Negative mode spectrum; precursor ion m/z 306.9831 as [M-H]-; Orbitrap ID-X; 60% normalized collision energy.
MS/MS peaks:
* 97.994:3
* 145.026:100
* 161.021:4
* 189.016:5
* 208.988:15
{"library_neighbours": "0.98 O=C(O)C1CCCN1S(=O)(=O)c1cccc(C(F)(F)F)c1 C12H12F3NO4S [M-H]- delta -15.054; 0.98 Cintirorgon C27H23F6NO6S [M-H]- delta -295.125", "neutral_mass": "307.9901", "candidate_formulas": "C10H7F3N2O2S2 (+0.9 ppm), C8H10ClN4O3PS (+1.3 ppm), C13H9O5PS (-1.5 ppm), C8H12F3O3PS2 (-4.5 ppm); 39 CHNOPSFCl formulas within 5 ppm", "formula": "C10H7F3N2O2S2", "smiles": "O=S(=O)(Nc1nccs1)c1cccc(C(F)(F)F)c1", "name": "N-(1,3-thiazol-2-yl)-3-(trifluoromethyl)benzenesulfonamide"}
